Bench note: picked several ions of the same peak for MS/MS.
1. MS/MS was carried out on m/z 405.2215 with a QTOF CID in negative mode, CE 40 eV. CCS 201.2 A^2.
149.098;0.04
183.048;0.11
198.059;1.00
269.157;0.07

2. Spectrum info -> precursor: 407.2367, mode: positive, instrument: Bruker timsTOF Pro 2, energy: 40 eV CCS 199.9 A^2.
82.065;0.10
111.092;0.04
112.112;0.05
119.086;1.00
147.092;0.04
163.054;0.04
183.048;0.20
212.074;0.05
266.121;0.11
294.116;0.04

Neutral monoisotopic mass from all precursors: 406.2288 from 405.2215 as [M-H]-, 406.2294 from 407.2367 as [M+H]+.
- Determine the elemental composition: C22H34N2O3S
- Fragment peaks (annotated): from the [M+H]+ precursor, 266.121 C14H20NO2S+; 212.074 C10H14NO2S+; 183.048 C9H11O2S+; 119.086 C9H11+; 82.065 C5H8N+
- Deduced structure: Cc1cc(C)c(S(=O)(=O)N2CCC(C(=O)NC3CCCCCC3)CC2)c(C)c1
